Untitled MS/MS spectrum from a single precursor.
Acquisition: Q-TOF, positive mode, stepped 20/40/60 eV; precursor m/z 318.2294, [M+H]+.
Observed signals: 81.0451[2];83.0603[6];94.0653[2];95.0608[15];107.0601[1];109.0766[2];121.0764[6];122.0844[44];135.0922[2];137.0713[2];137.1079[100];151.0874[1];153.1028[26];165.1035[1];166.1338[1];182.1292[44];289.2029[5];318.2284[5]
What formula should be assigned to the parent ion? C17H28N5O+. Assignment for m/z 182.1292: C9H16N3O+. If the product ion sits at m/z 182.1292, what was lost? C8H12N2. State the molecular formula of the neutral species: C17H27N5O. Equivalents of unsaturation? 7. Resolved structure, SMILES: Cn1nccc1C1OCCC1CNCc1c[nH]nc1C(C)(C)C.
